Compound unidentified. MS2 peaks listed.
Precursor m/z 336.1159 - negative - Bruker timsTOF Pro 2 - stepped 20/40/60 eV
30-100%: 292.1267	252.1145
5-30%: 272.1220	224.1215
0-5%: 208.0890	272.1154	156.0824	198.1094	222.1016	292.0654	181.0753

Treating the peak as [M-H]- leaves a neutral of 336.1159 + 1.0073 = 337.1232 Da.
formula_candidates=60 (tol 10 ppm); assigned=C16H17F2N3O3; error=-1.8 ppm; rdbe=9
Top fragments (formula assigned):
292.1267 C15H16F2N3O-, loss of carbon dioxide (CO2)
252.1145 C15H14N3O-, loss of CH2F2O2
Annotation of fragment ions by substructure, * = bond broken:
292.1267 *C(C)(C)c1ccc(NC(=O)c2cnn(C)c2C(F)F)cc1
We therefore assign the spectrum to Cn1ncc(C(=O)Nc2ccc(C(C)(C)C(=O)O)cc2)c1C(F)F, a compound of formula C16H17F2N3O3.
